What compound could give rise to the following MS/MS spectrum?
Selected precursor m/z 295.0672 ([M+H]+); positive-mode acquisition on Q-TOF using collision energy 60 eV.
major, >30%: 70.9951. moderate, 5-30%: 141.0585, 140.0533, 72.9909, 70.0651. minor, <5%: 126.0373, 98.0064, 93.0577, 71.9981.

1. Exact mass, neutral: 294.0594
2. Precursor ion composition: C14H16ClN2OS+
3. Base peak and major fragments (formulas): 140.0533 C7H10NS+, 98.0064 C4H4NS+, 93.0577 C6H7N+
4. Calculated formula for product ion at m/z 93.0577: C6H7N+
5. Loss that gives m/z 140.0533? C7H6ClNO
6. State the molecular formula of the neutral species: C14H15ClN2OS
7. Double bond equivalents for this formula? 8
8. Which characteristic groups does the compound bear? amide; benzene ring; thiazole; aryl chloride
9. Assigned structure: CC(C)c1nc(CC(=O)Nc2cccc(Cl)c2)cs1
10. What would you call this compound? N-(3-chlorophenyl)-2-[2-(propan-2-yl)-1,3-thiazol-4-yl]acetamide
